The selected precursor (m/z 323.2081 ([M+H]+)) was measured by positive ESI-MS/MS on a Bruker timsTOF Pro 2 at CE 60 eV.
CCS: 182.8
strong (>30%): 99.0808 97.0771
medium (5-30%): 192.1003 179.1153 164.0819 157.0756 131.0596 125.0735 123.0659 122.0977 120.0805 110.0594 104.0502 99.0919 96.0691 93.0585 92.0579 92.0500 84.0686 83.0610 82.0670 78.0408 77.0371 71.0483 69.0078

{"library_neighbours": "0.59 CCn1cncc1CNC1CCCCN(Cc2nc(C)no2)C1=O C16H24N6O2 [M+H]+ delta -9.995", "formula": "C16H26N4O3", "fragments": "99.0808 C6H11O+, 97.0771 C5H9N2+, 92.0500 C6H6N+", "groups": "amide, methoxy, tertiary amine, piperazine", "smiles": "CCc1nc(CN2CCN(C(=O)C(C)(OC)C3CC3)CC2)no1", "name": "2-cyclopropyl-1-{4-[(5-ethyl-1,2,4-oxadiazol-3-yl)methyl]piperazin-1-yl}-2-methoxypropan-1-one"}
